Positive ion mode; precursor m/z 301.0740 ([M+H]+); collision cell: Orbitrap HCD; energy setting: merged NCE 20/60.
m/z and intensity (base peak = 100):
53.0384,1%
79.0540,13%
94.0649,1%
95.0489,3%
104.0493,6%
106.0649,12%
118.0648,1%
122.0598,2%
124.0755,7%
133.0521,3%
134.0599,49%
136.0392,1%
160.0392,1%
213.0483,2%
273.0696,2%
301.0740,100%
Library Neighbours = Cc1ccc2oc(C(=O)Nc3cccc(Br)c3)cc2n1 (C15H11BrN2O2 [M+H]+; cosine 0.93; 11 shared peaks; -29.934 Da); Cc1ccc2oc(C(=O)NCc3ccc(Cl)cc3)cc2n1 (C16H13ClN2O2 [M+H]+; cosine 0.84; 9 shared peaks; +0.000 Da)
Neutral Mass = 300.0666
Formula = C16H13ClN2O2
Fragments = 134.0599 C8H8NO+, 106.0649 C7H8N+, 104.0493 C7H6N+
Groups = amide; benzene ring; pyridine; furan; aryl chloride
Smiles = Cc1ccc2oc(C(=O)Nc3cccc(Cl)c3C)cc2n1
